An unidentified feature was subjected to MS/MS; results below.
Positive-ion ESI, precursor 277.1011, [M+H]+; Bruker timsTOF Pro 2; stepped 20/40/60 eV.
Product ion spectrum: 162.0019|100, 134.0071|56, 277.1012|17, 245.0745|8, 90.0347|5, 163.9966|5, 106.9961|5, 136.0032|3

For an [M+H]+ ion, the uncharged species has mass 277.1011 - 1.0073 = 276.0938 Da.
35 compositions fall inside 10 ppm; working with C14H16N2O2S (+2.1 ppm; RDBE 8).
Fragment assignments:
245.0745 C13H13N2OS+, loss of methanol (CH4O)
162.0019 C8H4NOS+, loss of C6H13NO
134.0071 C7H4NS+, loss of C7H13NO2
90.0347 C6H4N+, loss of C8H13NO2S
Product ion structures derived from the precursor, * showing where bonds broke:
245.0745 *C1CCN(C(=O)c2ccc3ncsc3c2)CC1
162.0019 *C(=O)c1ccc2ncsc2c1
134.0071 *c1ccc2ncsc2c1
The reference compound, COC1CCN(C(=O)c2ccc3ncsc3c2)CC1, has the formula C14H16N2O2S.
